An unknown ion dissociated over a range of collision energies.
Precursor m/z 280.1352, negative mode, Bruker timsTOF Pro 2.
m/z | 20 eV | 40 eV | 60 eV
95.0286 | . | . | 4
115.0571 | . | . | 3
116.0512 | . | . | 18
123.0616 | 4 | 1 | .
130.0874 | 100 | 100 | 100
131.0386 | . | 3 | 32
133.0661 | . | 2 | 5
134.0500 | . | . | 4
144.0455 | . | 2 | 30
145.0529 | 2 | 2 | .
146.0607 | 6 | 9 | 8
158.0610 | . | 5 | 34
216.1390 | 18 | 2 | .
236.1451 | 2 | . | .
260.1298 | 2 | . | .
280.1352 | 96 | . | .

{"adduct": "[M-H]-", "formula": "C15H20FNO3", "smiles": "CCC(C)C(NC(=O)C(C)c1ccccc1F)C(=O)O"}
